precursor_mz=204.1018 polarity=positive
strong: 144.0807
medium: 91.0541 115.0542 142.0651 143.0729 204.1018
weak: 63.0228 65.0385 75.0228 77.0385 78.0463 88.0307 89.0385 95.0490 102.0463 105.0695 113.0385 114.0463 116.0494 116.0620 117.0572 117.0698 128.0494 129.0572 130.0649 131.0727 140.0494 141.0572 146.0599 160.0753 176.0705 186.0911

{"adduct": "[M+H]+", "neutral_mass": "203.0946", "formula": "C12H13NO2", "fragments": "144.0807 C10H10N+, 143.0729 C10H9N+, 142.0651 C10H8N+, 129.0572 C9H7N+, 115.0542 C9H7+", "neutral_losses": "C2H4O2 (acetic acid) to 144.0807", "groups": "carboxylic acid; benzene ring; indole", "smiles": "Cc1ccc2c(ccn2CCC(=O)O)c1", "instrument": "Orbitrap ID-X, MSn scans merged into one pseudo-MS2", "collision_energy": "NCE 20/30/40/60 merged"}
